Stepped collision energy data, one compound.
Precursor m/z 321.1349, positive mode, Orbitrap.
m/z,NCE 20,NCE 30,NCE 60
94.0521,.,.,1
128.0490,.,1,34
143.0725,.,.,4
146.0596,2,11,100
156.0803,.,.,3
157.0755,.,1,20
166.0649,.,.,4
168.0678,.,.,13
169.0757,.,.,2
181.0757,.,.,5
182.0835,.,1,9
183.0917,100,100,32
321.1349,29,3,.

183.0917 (C12H11N2+) rules the low-energy spectrum, and 146.0596 (C9H8NO+) rules the high-energy one.
Precursor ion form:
[M+H]+
Composition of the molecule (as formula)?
C18H16N4O2
Give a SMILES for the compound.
NC(=O)c1cc(OC2CN(c3ccc4ccccc4n3)C2)ccn1
